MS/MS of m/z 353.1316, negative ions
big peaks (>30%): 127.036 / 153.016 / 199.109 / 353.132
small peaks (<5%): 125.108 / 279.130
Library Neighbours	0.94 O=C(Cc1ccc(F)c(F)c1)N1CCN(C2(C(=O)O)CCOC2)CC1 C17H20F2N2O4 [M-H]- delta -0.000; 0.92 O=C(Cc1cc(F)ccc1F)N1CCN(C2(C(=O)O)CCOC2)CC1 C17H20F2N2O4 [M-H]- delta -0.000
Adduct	[M-H]-
Candidate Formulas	C17H20F2N2O4 (-0.7 ppm), C12H18N8O5 (-3.2 ppm), C13H24FN2O6P (+9.2 ppm); 76 CHNOPSFCl formulas within 10 ppm
Formula	C17H20F2N2O4
Smiles	O=C(Cc1cccc(F)c1F)N1CCN(C2(C(=O)O)CCOC2)CC1
Instrument	Bruker timsTOF Pro 2
Collision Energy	20/40/60 eV combined
Ccs	179.3
